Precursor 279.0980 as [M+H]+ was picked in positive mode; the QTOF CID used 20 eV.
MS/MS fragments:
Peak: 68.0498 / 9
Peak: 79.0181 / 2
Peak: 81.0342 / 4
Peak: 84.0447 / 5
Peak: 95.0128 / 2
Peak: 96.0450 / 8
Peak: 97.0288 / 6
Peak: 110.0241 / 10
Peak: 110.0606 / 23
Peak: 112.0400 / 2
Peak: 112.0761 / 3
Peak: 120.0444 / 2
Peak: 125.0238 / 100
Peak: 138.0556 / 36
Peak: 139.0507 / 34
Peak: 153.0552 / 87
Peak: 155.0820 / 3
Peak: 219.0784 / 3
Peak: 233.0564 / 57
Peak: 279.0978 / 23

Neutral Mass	278.0903
Formula	C13H14N2O5
Rdbe	8
Smiles	C(C)OC(=O)c1ccc(CNC(=O)c2cc(C)on2)o1
